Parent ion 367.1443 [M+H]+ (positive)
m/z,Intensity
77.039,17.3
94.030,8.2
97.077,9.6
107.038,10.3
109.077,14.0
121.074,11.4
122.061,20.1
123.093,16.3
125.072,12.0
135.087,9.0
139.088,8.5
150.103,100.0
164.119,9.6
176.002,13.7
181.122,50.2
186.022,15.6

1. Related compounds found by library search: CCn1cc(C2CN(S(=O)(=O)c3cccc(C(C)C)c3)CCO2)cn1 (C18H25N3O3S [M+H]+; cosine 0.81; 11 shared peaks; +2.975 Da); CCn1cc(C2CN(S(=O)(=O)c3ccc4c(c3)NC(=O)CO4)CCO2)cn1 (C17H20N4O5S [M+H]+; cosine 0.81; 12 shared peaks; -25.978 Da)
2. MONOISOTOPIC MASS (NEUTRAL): 366.1362
3. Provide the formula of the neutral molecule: C16H22N4O4S
4. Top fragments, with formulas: 150.103 C8H12N3+; 123.093 C7H11N2+; 122.061 C7H8NO+
5. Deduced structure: CCOc1ccc(S(=O)(=O)N2CCOC(c3cnn(CC)c3)C2)cn1
6. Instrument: Bruker timsTOF Pro 2
7. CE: 40 eV
8. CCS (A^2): 189.9
